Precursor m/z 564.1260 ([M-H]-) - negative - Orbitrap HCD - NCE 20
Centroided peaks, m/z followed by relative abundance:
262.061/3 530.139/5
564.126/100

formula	C29H23N7O2S2
smiles	O=C(c1ccccc1)c1ccc2nc(NC(=O)c3csc(C4CCN(c5ncnc6ccsc56)CC4)n3)[nH]c2c1
